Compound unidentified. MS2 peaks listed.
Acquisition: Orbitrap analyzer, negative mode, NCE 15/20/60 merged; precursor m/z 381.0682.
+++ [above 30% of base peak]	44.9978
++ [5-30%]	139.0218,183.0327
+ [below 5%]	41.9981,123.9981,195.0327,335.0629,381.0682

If [M+HCOO]- is correct, the neutral compound is 381.0682 - 44.9982 = 336.0700 Da.
The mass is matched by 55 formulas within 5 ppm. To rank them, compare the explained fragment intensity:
C12H7F3N8O +1.5 ppm, 100%
C9H17ClN8S2 -1.8 ppm, 100%
C10H12N10S2 +3.6 ppm, 100%
C16H17ClN2O2S +0.2 ppm, 99%
Both C16H17ClN2O2S and C10H12N10S2 account for the product ions equally. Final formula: C16H17ClN2O2S (+0.2 ppm, RDBE 9).
Which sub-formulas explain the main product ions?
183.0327 C8H8ClN2O-, loss of C9H10O3S
139.0218 C7H7OS-, loss of C10H11ClN2O3
41.9981 CNO-, loss of C16H18ClNO3S; cyanate
The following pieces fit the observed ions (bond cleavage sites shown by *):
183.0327 *NC(=O)NCc1ccc(Cl)cc1
139.0218 *Cc1ccc(C(C)=O)s1
Formula C16H17ClN2O2S - structure CC(=O)c1ccc(CCNC(=O)NCc2ccc(Cl)cc2)s1.
